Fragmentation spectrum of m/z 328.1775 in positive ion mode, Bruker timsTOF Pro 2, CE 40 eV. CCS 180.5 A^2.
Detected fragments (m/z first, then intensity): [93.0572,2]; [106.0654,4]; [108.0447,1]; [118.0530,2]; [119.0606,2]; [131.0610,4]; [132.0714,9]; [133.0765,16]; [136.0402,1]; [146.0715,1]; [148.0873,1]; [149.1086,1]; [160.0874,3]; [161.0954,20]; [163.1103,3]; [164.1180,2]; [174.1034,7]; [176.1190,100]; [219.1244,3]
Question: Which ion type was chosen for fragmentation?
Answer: [M+H]+
Question: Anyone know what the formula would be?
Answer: C17H21N5O2
Question: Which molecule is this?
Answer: 6-[1-(4-cyclopropyl-1,3-oxazole-5-carbonyl)pyrrolidin-2-yl]-N,N-dimethylpyridazin-3-amine
Question: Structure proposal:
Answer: CN(C)c1ccc(C2CCCN2C(=O)c2ocnc2C2CC2)nn1
